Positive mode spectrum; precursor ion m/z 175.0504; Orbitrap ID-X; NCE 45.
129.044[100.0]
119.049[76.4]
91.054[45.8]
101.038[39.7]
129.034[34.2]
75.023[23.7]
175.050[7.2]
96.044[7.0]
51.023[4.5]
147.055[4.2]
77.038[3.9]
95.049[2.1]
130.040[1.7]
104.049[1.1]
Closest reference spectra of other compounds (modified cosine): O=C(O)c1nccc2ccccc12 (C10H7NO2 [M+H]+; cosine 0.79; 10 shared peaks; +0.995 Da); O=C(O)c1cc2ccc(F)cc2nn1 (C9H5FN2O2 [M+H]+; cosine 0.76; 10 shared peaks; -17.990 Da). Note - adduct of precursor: [M+H]+. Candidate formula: C9H6N2O2. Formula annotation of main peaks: 147.055 C8H7N2O+; 129.044 C8H5N2+; 77.038 C6H5+. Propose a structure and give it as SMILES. O=C(O)c1cc2ccccc2nn1. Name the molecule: cinnoline-3-carboxylic acid.
